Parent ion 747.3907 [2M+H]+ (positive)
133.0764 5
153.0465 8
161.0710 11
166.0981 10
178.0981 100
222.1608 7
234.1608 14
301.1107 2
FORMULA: C19H24FN5O2
PRECURSOR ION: C38H49F2N10O4+
FRAGMENTS: 161.0710 C9H9N2O+, 133.0764 C8H9N2+
RDBE: 10
SMILES: Cn1cc(C2C(CNC(=O)c3ncccc3F)CC(=O)N2C(C)(C)C)cn1
INSTRUMENT: Bruker timsTOF Pro 2
COLLISION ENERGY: 60 eV
CCS: 274.7
